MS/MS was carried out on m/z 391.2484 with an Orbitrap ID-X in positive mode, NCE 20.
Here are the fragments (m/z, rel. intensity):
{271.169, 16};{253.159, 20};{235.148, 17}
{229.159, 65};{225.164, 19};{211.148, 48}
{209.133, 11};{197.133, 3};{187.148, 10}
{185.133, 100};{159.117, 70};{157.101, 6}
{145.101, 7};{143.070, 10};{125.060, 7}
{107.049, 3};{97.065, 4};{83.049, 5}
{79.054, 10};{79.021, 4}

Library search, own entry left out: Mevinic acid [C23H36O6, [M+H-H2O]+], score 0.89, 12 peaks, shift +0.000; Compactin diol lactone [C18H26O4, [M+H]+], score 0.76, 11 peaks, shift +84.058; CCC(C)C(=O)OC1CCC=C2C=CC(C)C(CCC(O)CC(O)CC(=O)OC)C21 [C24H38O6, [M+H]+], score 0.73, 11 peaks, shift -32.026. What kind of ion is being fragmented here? [M+H]+. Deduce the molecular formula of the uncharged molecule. C23H34O5. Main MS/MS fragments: 229.159 C16H21O+, 185.133 C14H17+, 159.117 C12H15+. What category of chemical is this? Lactones / Delta valerolactones. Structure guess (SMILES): CCC(C)C(=O)OC1CCC=C2C=CC(C)C(CCC3CC(O)CC(=O)O3)C21. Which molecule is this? Mevastatin.
